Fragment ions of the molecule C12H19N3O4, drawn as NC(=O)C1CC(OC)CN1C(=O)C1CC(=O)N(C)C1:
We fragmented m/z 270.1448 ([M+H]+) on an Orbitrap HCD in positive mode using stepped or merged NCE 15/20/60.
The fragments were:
S [30-100%]: 68.0492 100.0754 225.1234 | M [5-30%]: 70.0649 98.0597 128.0703 253.1184 | W [0-5%]: 41.0385 42.0337 227.1027 270.1448
